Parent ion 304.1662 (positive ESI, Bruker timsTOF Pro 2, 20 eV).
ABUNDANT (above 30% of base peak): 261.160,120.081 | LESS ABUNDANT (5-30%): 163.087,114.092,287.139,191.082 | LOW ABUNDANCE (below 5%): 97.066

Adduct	[M+H]+
Neutral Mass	303.1583
Formula	C16H21N3O3
Smiles	c1cccc(CC(NC(N)=O)C(=O)NC2CC3CCC2O3)c1
